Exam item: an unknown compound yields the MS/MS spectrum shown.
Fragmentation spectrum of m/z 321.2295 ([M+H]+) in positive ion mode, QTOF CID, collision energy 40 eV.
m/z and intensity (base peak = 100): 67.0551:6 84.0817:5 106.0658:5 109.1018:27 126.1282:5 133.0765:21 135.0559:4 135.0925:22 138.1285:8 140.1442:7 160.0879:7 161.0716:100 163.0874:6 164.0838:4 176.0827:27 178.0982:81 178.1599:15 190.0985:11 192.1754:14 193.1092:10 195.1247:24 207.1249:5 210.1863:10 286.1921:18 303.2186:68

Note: [M+H]+ assumed; M = 321.2295 - 1.0073 = 320.2222 Da.
There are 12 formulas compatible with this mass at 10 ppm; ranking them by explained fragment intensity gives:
C17H28N4O2 +3.1 ppm, 94%
C12H29ClN8 +5.8 ppm, 37%
C10H25FN10O +7.9 ppm, 28%
C22H28N2 -9.4 ppm, 24%
C12H29ClN8 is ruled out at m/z 303.2186, a fragment that C17H28N4O2 explains as C17H27N4O+.
Looks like C17H28N4O2 is the answer: fragments fit, +3.1 ppm, RDBE 6.
Annotated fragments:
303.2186 C17H27N4O+, loss of water (H2O)
178.0982 C9H12N3O+, loss of C8H17NO
176.0827 C9H10N3O+, loss of C8H19NO
161.0716 C9H9N2O+, loss of C8H20N2O
109.1018 C8H13+, loss of C9H16N4O2
For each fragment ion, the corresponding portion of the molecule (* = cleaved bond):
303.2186 *C1(CN2CCCCC2c2[nH]ncc2C(N)=O)CCC(C)CC1
176.0827 *C(=O)c1cn[nH]c1C1CCCCN1*
109.1018 *CC1(*)CCC(C)CC1
Top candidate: 5-{1-[(1-hydroxy-4-methylcyclohexyl)methyl]piperidin-2-yl}-1H-pyrazole-4-carboxamide, C17H28N4O2, SMILES CC1CCC(O)(CN2CCCCC2c2[nH]ncc2C(N)=O)CC1
